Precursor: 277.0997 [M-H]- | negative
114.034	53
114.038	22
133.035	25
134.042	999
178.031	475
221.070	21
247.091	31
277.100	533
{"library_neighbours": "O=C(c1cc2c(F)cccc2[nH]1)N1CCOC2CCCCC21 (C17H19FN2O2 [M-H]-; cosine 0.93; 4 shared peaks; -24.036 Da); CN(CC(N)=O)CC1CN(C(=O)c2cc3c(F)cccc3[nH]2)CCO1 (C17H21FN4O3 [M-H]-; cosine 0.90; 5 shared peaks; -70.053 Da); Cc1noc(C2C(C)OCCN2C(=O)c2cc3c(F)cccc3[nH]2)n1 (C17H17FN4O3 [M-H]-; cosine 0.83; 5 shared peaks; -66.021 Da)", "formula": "C14H15FN2O3", "fragments": "247.091 C13H12FN2O2-, 134.042 C8H5FN-, 114.034 C8H4N-", "smiles": "C1CN(C(=O)c2cc3cc(F)ccc3[nH]2)CC(CO)O1", "name": "[4-(5-fluoro-1H-indole-2-carbonyl)morpholin-2-yl]methanol", "instrument": "Bruker timsTOF Pro 2", "collision_energy": "stepped 20/40/60 eV", "ccs": "159.1"}
